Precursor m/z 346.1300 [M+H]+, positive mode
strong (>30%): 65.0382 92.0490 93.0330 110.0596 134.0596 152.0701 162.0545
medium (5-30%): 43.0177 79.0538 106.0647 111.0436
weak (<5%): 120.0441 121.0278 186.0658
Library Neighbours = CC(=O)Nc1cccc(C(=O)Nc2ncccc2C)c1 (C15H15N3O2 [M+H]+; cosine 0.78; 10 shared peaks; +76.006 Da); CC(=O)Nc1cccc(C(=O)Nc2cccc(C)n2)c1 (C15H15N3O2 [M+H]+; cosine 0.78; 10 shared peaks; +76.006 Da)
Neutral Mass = 345.1226
Formula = C19H15N5O2
Fragments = 134.0596 C8H8NO+; 106.0647 C7H8N+; 92.0490 C6H6N+
Smiles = c1(-c2cccc(-c3ccn[nH]3)c2)noc(-c2cccc(NC(C)=O)c2)n1
Name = N-(3-{3-[3-(1H-PYRAZOL-5-YL)PHENYL]-1,2,4-OXADIAZOL-5-YL}PHENYL)ACETAMIDE
Instrument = Orbitrap ID-X
Collision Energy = NCE 60%
